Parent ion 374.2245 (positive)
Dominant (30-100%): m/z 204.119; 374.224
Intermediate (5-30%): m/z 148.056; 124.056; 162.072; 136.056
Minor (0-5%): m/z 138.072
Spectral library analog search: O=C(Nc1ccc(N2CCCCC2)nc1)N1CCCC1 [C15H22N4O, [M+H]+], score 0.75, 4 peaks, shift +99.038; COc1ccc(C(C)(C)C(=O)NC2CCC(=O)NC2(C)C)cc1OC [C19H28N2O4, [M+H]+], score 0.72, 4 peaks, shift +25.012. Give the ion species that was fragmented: [M+H]+. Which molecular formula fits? C21H28FN3O2. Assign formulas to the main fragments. 204.119 C13H15FN+, 162.072 C10H9FN+, 148.056 C9H7FN+, 138.072 C8H9FN+, 136.056 C8H7FN+, 124.056 C7H7FN+. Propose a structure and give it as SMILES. C(=O)(CN1CC2(CCCC2)c2c(F)cccc21)N1CCCC(NC(C)=O)C1. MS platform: Bruker timsTOF Pro 2. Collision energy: stepped 20/40/60 eV. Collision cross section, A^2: 189.2.
